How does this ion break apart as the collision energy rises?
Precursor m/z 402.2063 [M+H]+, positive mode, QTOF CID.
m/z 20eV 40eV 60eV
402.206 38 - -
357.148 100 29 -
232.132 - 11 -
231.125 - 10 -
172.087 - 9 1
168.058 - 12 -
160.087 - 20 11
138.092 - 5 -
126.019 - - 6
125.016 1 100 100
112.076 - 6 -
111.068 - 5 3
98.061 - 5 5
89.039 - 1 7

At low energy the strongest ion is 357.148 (C19H22ClN4O+), but at high energy 125.016 (C7H6Cl+) outgrows it.
Formula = C21H28ClN5O
Smiles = CN(C)CCN(Cc1cccc(Cl)c1)C(=O)C1CCN(c2cnccn2)CC1
